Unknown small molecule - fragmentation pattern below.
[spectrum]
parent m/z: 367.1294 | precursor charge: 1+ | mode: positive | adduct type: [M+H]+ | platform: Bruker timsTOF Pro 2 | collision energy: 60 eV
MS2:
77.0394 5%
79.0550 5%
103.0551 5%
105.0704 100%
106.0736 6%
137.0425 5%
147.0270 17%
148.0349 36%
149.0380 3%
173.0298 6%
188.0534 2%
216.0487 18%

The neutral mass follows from [M+H]+ as 367.1294 - 1.0073 = 366.1221 Da.
121 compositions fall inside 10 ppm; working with C18H20F2N2O2S (+2.1 ppm; RDBE 9).
Subformula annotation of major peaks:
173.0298 C10H7NS+, loss of C8H14F2NO2
105.0704 C8H9+, loss of C10H12F2N2O2S
103.0551 C5H8FO+, loss of C13H13FN2OS
77.0394 C3H6FO+, loss of C15H15FN2OS
Substructures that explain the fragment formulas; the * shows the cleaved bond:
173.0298 *c1ccc(Cc2nc(*)cs2)cc1
105.0704 *Cc1ccc(C)cc1
Hence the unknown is Cc1ccc(Cc2nc(C(=O)N3CCC(O)(C(F)F)CC3)cs2)cc1, corresponding to C18H20F2N2O2S.
